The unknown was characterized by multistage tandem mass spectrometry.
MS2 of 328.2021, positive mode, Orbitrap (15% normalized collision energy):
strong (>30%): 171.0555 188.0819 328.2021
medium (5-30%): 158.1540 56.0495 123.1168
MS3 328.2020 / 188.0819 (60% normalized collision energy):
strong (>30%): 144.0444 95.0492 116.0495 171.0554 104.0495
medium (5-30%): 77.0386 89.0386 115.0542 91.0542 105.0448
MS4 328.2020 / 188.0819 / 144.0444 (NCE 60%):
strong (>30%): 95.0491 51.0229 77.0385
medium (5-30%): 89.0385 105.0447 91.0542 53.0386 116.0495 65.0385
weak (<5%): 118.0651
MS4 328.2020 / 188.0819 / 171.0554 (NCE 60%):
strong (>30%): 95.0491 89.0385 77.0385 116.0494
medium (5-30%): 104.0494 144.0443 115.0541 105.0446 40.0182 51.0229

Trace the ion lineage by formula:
C19H26N3O2+, minus C9H16O gives C10H10N3O+, minus CH4N2 gives C9H6NO+
C19H26N3O2+, minus C9H16O gives C10H10N3O+, minus H3N gives C10H7N2O+
1. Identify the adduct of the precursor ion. [M+H]+
2. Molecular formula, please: C19H25N3O2
3. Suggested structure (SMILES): CC(C)CC1CC(NC(=O)c2cn[nH]c2-c2ccccc2)CCO1
